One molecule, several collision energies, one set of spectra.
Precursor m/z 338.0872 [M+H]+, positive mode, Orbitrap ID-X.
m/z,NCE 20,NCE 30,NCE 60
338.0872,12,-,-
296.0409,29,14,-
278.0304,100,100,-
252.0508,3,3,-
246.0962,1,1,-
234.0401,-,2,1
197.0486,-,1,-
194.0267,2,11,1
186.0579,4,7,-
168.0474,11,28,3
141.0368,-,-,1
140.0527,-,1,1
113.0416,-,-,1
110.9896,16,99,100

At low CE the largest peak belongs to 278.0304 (C13H12NO2S2+); by high CE, 110.9896 (C5H3OS+) is largest.
Give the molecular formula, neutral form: C16H19NO3S2. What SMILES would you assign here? CCc1c(C)sc(NC(=O)c2cccs2)c1C(=O)OC(C)C.
